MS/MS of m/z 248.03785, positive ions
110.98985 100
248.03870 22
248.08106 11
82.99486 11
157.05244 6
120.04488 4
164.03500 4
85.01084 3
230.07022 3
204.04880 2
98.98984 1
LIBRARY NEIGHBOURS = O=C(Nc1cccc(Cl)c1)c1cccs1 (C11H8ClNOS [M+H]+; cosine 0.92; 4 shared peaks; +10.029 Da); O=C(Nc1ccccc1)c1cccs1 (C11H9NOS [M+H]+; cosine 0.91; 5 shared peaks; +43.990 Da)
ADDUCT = [M+H]+
FORMULA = C12H9NO3S
SMILES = O=C(O)c1ccc(NC(=O)c2cccs2)cc1
INSTRUMENT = Orbitrap ID-X, MSn scans merged into one pseudo-MS2
COLLISION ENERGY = NCE 20/30/40/60 merged
